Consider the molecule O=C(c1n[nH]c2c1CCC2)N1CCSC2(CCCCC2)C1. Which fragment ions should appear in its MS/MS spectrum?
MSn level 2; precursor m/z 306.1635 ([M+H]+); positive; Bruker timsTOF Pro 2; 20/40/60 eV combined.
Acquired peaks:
306.1645 71 C16H24N3OS+
212.0864 27 C9H14N3OS+
195.0641 3
194.0759 8 C9H12N3S+
135.0565 100 C7H7N2O+
134.0724 3 C7H8N3+
95.0865 6 C7H11+
77.0395 4
CCS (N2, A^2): 169.7
